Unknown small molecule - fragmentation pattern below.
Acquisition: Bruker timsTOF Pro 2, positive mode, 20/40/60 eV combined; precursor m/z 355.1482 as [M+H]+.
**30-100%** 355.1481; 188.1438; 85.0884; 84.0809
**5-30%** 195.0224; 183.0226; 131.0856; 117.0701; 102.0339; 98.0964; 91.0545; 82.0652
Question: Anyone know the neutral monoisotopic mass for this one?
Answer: 354.1402
Question: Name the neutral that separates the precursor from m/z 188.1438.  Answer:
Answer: C7H5NO2S
Question: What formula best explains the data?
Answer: C20H22N2O2S
Question: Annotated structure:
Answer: N#Cc1ccccc1S(=O)(=O)N1CCC(CCc2ccccc2)CC1
Question: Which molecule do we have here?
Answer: 2-{[4-(2-phenylethyl)piperidin-1-yl]sulfonyl}benzonitrile
